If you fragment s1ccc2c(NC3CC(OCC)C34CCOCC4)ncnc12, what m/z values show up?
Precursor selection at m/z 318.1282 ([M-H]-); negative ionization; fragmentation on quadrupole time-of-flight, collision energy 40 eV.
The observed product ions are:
| mz | int | Ion |
| --- | --- | --- |
| 95.992 | 4.4 |  |
| 121.995 | 4.8 |  |
| 123.002 | 19.8 |  |
| 135.002 | 7.3 | C6H3N2S- |
| 149.006 | 3.7 |  |
| 149.018 | 26.2 | C7H5N2S- |
| 150.013 | 100.0 | C6H4N3S- |
| 159.998 | 26.6 | C7H2N3S- |
| 176.029 | 38.3 | C8H6N3S- |
| 187.021 | 4.2 |  |
| 215.065 | 6.6 | C12H11N2S- |
| 216.060 | 4.1 | C11H10N3S- |
| 227.052 | 6.3 |  |
| 240.060 | 23.5 | C13H10N3S- |
| 242.076 | 84.1 | C13H12N3S- |
| 272.086 | 25.0 | C14H14N3OS- |
CCS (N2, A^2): 178.5
